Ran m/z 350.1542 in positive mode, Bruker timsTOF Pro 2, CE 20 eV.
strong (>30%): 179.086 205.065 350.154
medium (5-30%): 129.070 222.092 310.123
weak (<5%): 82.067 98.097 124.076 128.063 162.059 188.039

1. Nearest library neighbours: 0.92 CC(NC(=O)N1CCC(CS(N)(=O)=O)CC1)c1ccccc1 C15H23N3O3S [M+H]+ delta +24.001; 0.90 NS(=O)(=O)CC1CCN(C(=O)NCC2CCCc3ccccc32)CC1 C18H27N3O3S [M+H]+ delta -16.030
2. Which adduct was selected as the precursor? [M+H]+
3. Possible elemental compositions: C17H23N3O3S (+2.6 ppm), C16H25ClFNO4 (+3.8 ppm), C15H25FNO5P (+4.3 ppm), C14H27ClF3NOS (+4.4 ppm); 61 CHNOPSFCl formulas within 10 ppm
4. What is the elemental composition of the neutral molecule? C17H23N3O3S
5. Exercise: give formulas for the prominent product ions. 310.123 C14H20N3O3S+; 222.092 C15H12NO+; 129.070 C10H9+
6. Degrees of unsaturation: 8
7. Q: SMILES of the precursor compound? C#CCC(NC(=O)N1CCC(CS(N)(=O)=O)CC1)c1ccccc1
8. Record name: N-(1-phenylbut-3-yn-1-yl)-4-(sulfamoylmethyl)piperidine-1-carboxamide
